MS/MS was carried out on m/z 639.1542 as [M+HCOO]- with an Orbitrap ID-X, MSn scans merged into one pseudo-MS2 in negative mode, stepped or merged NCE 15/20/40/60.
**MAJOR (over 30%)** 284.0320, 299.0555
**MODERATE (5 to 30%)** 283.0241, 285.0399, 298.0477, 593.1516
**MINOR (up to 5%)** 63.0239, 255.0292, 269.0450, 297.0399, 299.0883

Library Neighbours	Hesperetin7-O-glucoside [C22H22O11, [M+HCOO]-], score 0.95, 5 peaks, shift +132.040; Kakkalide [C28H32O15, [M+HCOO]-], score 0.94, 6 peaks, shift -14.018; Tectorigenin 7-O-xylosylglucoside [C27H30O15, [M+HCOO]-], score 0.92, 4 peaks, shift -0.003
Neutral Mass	594.1585
Candidate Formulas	C23H34F4O9S2 (-3.4 ppm), C27H30O15 (-4.2 ppm), C23H41Cl2O9PS (-4.4 ppm), C16H30F3N10O5PS2 (+4.7 ppm); 450 CHNOPSFCl formulas within 5 ppm
Formula	C27H30O15
Precursor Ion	C28H31O17-
Fragments	593.1516 C27H29O15-, 299.0555 C16H11O6-, 298.0477 C16H10O6-, 297.0399 C16H9O6-, 285.0399 C15H9O6-, 284.0320 C15H8O6-, 283.0241 C15H7O6-, 255.0292 C14H7O5-
Np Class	Shikimates and Phenylpropanoids; Flavonoids; Flavones
Smiles	COc1cc(-c2cc(=O)c3c(O)cc(OC4OC(CO)C(O)C(O)C4OC4OCC(O)(CO)C4O)cc3o2)ccc1O
Name	3'-Methoxyapiin
